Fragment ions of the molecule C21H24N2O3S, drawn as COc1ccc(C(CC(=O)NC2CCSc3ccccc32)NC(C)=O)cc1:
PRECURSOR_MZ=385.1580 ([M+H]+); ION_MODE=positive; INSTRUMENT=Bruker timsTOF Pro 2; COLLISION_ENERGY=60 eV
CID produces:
strong (> 30 %): 115.055	116.062	149.042. medium (5–30 %): 105.070	131.073	134.019	135.081	136.076	147.027	164.053. weak (≤ 5 %): 103.055	109.065	121.065	130.066	133.065	161.060.
